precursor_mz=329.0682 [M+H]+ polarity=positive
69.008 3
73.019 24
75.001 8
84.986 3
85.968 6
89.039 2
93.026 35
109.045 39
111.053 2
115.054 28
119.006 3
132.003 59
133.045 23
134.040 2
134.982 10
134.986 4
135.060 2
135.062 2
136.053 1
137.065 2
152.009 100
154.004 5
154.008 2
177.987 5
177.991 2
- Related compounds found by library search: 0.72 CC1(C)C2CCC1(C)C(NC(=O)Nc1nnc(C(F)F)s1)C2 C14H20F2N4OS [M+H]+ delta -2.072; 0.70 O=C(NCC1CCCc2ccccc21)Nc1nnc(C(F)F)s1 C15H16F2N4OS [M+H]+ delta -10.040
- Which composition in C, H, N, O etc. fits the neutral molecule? C13H11F3N4OS
- What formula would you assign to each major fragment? 152.009 C3H4F2N3S+; 132.003 C3H3FN3S+; 109.045 C7H6F+
- SMILES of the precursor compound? O=C(Nc1nnc(C(F)F)s1)NC1CC1c1ccc(F)cc1
- Instrument: Bruker timsTOF Pro 2
- Which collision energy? 60 eV
- Collision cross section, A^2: 168.1
